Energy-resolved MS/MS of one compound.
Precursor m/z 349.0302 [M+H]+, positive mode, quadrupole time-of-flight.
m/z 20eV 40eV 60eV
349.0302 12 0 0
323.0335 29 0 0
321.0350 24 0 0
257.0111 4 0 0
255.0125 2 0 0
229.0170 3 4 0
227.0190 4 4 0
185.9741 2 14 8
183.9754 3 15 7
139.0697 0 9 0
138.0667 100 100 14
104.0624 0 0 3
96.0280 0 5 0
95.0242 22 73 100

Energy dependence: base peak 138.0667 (C6H8N3O+) at low CE -> 95.0242 (C4H3N2O+) at high CE.
What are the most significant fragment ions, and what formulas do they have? 321.0350 C13H14BrN4O+, 183.9754 C7H7BrN+, 138.0667 C6H8N3O+, 95.0242 C4H3N2O+. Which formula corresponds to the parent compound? C14H13BrN4O2. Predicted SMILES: O=C1NCCN(C(=O)c2cn[nH]c2)C1c1ccccc1Br.
